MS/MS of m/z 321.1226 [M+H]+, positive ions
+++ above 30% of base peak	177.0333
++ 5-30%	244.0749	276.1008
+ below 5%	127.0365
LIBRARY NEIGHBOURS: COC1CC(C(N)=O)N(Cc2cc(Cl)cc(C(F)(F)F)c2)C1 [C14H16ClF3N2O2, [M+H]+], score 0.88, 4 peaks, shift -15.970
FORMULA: C14H16F4N2O2
FRAGMENTS: 276.1008 C13H14F4NO+; 244.0749 C12H10F4N+
NEUTRAL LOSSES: CH3NO (formamide (or NH3 + CO)) to 276.1008
RDBE: 6
SMILES: COC1CC(C(N)=O)N(Cc2ccc(F)c(C(F)(F)F)c2)C1
INSTRUMENT: Bruker timsTOF Pro 2
COLLISION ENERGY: 40 eV
CCS: 167.8
